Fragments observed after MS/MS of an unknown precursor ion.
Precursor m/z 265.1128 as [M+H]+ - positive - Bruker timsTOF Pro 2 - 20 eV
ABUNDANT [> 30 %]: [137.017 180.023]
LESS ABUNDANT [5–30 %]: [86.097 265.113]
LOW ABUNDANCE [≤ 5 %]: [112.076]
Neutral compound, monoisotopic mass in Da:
264.1045
Any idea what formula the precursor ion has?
C12H17N4OS+
List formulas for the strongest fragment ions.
180.023 C7H6N3OS+, 137.017 C6H5N2S+, 86.097 C5H12N+
Composition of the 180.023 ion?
C7H6N3OS+
Loss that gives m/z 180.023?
C5H11N
Formula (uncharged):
C12H16N4OS
What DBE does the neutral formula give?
7
Predicted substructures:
urea; imidazole; thiazole
What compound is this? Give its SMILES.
CCN(C(=O)NCc1cn2ccsc2n1)C1CC1
